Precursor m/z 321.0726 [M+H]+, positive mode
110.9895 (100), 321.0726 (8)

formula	C15H16N2O2S2
fragments	110.9895 C5H3OS+
smiles	CC1CN(C(=O)c2cccs2)CCN1C(=O)c1cccs1
instrument	Orbitrap ID-X
collision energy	merged NCE 20/30/60
